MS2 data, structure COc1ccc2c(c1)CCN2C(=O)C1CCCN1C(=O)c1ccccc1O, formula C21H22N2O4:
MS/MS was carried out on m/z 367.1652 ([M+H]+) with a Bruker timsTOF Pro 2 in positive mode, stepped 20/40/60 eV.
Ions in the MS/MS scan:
**+ [<5%]** 93.0339, 248.1491
**++ [5-30%]** 247.1448
**+++ [>30%]** 70.0662, 121.0291, 190.0869, 218.0821
